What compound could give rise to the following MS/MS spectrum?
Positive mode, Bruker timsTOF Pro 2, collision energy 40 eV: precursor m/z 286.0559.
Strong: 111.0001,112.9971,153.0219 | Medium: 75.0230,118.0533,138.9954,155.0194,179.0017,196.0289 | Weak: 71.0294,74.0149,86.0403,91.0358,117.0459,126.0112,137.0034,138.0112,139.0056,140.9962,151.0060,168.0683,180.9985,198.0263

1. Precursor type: [M+H]+
2. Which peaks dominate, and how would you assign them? 179.0017 C8H4ClN2O+; 153.0219 C7H6ClN2+; 111.0001 C6H4Cl+
3. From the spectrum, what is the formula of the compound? C12H10ClF2N3O
4. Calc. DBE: 8
5. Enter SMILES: FC1(F)CC(Nc2nnc(-c3cccc(Cl)c3)o2)C1
6. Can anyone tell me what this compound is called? 5-(3-chlorophenyl)-N-(3,3-difluorocyclobutyl)-1,3,4-oxadiazol-2-amine
